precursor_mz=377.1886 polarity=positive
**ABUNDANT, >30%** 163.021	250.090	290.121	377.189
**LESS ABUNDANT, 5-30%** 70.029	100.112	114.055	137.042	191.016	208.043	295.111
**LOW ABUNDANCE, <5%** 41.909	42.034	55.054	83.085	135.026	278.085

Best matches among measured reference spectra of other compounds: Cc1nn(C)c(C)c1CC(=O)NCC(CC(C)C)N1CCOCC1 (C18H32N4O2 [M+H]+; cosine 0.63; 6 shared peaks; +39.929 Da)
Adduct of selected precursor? [M+H]+
Which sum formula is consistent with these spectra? C20H28N2O3S
Elemental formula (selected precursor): C20H29N2O3S+
What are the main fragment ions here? 290.121 C16H20NO2S+; 250.090 C13H16NO2S+; 163.021 C9H7OS+
Annotation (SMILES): O=C(NC1CCCCC1)C1CCc2sc(C(=O)N3CCOCC3)cc2C1
Compound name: N-CYCLOHEXYL-2-(MORPHOLINE-4-CARBONYL)-4,5,6,7-TETRAHYDRO-1-BENZOTHIOPHENE-5-CARBOXAMIDE
Which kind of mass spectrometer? Orbitrap ID-X
CE: merged NCE 20/30/45/60
